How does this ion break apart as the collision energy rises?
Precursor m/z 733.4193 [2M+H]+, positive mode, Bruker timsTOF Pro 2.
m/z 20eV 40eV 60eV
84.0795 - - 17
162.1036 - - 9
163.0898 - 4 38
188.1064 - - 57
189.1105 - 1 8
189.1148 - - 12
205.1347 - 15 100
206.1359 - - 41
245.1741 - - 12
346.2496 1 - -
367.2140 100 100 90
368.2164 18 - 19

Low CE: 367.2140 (C21H27N4O2+) most intense. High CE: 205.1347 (C12H17N2O+) most intense.
Which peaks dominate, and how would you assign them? 367.2140 C21H27N4O2+, 205.1347 C12H17N2O+, 189.1148 C10H13N4+, 188.1064 C12H14NO+, 84.0795 C5H10N+
Determine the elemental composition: C21H26N4O2
Top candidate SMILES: O=C(Cc1n[nH]c2c1CCCC2)NC1CCCN(C(=O)c2ccccc2)C1
